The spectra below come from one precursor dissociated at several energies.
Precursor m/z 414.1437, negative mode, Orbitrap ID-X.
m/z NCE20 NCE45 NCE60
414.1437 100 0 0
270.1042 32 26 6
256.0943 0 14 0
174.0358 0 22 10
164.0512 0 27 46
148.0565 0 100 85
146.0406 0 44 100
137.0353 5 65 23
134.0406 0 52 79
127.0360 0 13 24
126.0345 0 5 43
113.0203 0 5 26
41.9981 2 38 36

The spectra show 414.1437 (C22H19F3N3O2-) as the strongest signal at low energy, with 146.0406 (C9H5FN-) taking its place at high energy.
Question: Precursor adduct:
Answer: [M-H]-
Question: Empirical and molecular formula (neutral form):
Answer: C22H20F3N3O2
Question: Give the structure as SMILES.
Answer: O=C(Cc1c[nH]c2ccc(F)cc12)NC1CCCN(Cc2ccc(F)cc2F)C1=O
